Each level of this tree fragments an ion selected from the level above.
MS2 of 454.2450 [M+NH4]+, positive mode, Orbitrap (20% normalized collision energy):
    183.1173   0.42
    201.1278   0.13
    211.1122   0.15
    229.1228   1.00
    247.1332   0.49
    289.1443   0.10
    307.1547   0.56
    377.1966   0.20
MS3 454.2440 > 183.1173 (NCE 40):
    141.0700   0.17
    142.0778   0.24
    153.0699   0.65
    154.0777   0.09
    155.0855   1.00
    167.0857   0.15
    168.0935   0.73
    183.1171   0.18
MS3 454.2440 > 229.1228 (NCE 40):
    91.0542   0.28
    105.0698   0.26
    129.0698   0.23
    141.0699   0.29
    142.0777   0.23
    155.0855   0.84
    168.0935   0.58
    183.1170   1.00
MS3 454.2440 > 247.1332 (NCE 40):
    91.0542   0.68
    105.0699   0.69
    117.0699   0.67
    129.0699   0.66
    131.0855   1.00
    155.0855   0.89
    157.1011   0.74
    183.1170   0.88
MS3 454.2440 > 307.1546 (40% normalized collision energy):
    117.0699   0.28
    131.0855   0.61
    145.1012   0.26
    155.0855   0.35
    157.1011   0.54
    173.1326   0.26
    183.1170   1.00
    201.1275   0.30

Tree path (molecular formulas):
C23H36NO8+ -(C8H19NO6)-> C15H17O2+
C23H36NO8+ -(C8H17NO5)-> C15H19O3+
C23H36NO8+ -(C6H13NO3)-> C17H23O5+
FORMULA	C23H32O8
CLASS	Prenol lipids / Terpene lactones
NP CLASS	Terpenoids; Sesquiterpenoids
SMILES	C=C1C(=O)OC2CC(COC(=O)C(C)C)=C(C(C)CCCOC(C)=O)C(OC(C)=O)C12
REPORTED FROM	Eriophyllum lanatum
